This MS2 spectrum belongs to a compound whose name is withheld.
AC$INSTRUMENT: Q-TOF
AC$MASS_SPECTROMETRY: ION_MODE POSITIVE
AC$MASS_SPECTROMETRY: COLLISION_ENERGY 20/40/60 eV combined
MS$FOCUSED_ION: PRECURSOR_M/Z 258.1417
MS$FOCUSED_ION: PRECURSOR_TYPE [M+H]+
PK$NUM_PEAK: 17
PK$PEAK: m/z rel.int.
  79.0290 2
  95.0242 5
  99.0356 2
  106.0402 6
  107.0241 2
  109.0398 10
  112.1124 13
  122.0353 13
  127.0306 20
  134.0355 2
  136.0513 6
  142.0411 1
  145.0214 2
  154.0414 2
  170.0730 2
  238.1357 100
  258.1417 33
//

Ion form [M+H]+; neutral M computed as 258.1417 - 1.0073 = 257.1344.
How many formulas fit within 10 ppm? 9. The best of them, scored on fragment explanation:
C14H21ClFN -0.9 ppm, 62%
C12H17F2N3O +1.8 ppm, 99%
C15H16FN3 +6.2 ppm, 13%
C14H21ClFN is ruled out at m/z 122.0353, a fragment that C12H17F2N3O explains as C5H4N3O+.
Fragment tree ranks C12H17F2N3O first (+1.8 ppm, RDBE 5).
Main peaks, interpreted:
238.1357 C12H17FN3O+, loss of hydrogen fluoride (FH)
136.0513 C6H6N3O+, loss of C6H12F2
127.0306 C5H4FN2O+, loss of C7H14FN
122.0353 C5H4N3O+, loss of C7H14F2
112.1124 C7H14N+, loss of C5H4F2N2O
109.0398 C5H5N2O+, loss of C7H13F2N
106.0402 C5H4N3+, loss of C7H14F2O
95.0242 C4H3N2O+, loss of C8H15F2N
Each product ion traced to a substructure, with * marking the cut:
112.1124 *N1CCCCCCC1
95.0242 *C(=O)c1c[nH]nc1*
Answer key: 1-[3-(difluoromethyl)-1H-pyrazole-4-carbonyl]azocane (C12H17F2N3O); SMILES O=C(c1c[nH]nc1C(F)F)N1CCCCCCC1
